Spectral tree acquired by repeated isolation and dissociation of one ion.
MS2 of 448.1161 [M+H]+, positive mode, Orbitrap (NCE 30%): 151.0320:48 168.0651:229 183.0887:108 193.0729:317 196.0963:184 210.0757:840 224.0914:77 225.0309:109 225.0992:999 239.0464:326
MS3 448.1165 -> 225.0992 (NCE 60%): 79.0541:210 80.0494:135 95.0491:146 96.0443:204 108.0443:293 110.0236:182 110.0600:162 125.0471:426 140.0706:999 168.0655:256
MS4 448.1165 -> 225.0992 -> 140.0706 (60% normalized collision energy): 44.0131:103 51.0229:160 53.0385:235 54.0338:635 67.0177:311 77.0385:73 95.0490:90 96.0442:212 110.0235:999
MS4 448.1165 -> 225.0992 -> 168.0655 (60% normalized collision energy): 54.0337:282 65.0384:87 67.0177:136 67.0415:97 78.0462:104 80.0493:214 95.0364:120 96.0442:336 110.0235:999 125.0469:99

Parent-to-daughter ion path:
C22H23ClNO7+ -(C11H8ClO3)-> C11H15NO4+ -(C4H5O2)-> C7H10NO2+
C22H23ClNO7+ -(C11H8ClO3)-> C11H15NO4+ -(C3H5O)-> C8H10NO3+
{"formula": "C22H22ClNO7", "smiles": "COc1cc(NC(=O)COc2cc3oc(=O)c(C)c(C)c3cc2Cl)cc(OC)c1OC"}
